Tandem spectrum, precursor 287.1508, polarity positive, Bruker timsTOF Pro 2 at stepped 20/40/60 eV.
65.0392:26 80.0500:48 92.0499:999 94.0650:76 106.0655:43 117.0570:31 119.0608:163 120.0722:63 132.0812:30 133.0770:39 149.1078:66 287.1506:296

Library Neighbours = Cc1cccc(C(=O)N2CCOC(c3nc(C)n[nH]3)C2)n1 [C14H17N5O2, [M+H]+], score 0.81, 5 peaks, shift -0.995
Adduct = [M+H]+
Formula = C15H18N4O2
Smiles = Cc1noc(C)c1NC(=O)N(Cc1cccnc1)C1CC1
